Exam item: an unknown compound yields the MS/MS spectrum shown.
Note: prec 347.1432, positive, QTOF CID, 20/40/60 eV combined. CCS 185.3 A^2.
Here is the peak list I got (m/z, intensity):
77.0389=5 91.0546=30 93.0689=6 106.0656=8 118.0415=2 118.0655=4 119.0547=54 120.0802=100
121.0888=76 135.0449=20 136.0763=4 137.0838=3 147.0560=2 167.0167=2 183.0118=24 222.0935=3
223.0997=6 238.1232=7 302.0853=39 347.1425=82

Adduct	[M+H]+
Formula	C18H22N2O3S
Smiles	c1c(CN(C)C)ccc(C)c1NS(=O)(=O)c1ccc2c(c1)CCO2
